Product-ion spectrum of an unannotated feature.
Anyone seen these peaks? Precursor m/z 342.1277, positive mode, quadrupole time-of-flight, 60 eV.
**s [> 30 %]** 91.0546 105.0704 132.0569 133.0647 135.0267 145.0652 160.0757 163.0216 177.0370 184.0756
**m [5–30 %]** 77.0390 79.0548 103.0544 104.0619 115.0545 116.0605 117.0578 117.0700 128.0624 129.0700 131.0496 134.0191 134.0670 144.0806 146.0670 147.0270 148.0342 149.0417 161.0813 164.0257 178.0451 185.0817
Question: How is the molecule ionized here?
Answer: [M+H]+
Question: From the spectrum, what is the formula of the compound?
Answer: C18H19N3O2S
Question: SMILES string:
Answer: COc1ccc(C)cc1-c1csc(Cn2c(C)cc(C)nc2=O)n1
